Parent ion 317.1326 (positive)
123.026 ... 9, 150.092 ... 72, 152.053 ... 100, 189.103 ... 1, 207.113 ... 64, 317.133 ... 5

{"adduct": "[M+H]+", "neutral_mass": "316.1245", "formula": "C17H20N2O2S", "precursor_ion": "C17H21N2O2S+", "groups": "amide, tertiary amine, benzene ring, thiophene", "smiles": "CCOc1ccc(NC(=O)CN2CCc3sccc3C2)cc1", "name": "N-(4-ethoxyphenyl)-2-{4H,5H,6H,7H-thieno[3,2-c]pyridin-5-yl}acetamide", "instrument": "Orbitrap ID-X", "collision_energy": "NCE 30"}
